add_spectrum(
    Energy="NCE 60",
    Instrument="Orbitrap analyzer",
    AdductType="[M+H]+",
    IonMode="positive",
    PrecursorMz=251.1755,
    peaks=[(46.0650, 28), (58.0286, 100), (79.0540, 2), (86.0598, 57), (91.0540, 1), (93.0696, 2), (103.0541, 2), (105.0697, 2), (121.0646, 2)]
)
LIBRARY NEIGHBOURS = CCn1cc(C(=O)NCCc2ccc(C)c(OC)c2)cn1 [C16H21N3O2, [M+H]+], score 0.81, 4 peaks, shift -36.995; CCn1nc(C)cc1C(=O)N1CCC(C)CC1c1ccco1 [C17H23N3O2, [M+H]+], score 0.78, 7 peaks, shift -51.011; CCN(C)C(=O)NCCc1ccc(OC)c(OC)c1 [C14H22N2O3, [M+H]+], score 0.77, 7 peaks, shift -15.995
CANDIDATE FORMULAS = C14H22N2O2 (+0.4 ppm), C7H22N8S (-2.4 ppm), C9H23ClN6 (+3.8 ppm), C11H23FN2O3 (-4.2 ppm)
FORMULA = C14H22N2O2
FRAGMENTS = 86.0598 C4H8NO+; 58.0286 C2H4NO+; 46.0650 C2H8N+
SMILES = CCN(C)C(=O)Oc1cccc(C(C)N(C)C)c1
NAME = rivastigmine
